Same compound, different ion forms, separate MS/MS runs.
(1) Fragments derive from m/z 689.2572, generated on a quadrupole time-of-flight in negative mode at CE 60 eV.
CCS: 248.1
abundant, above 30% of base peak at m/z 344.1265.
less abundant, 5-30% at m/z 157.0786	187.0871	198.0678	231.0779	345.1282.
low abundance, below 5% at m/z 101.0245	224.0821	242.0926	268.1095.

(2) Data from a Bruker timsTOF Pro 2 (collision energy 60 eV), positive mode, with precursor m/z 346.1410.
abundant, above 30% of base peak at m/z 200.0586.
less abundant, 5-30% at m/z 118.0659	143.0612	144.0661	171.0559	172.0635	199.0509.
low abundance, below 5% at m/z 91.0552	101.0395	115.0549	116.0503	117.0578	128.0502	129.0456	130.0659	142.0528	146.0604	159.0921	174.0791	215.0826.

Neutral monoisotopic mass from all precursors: 345.1322 from 689.2572 as [2M-H]-; 345.1337 from 346.1410 as [M+H]+.
Q: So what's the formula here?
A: C17H19N3O5
Q: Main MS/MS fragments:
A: from the [2M-H]- precursor, 344.1265 C17H18N3O5-; 268.1095 C15H14N3O2-; 198.0678 C11H8N3O-; 187.0871 C11H11N2O-; 157.0786 C10H9N2-
Q: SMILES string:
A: COc1ccccc1-c1nn(C)cc1C(=O)N1CCOC(C(=O)O)C1
Q: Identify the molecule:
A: 4-[3-(2-methoxyphenyl)-1-methyl-1H-pyrazole-4-carbonyl]morpholine-2-carboxylic acid
